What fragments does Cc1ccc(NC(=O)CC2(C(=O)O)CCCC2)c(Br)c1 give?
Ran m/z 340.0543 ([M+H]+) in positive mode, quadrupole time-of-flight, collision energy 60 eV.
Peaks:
# LARGE (above 30% of base peak)
104.0500 [C7H6N+], 105.0579 [C7H7N+], 183.9763 [C7H7BrN+]
# MEDIUM (5-30%)
67.0541 [C5H7+], 77.0388 [C6H5+], 107.0736 [C7H9N+]
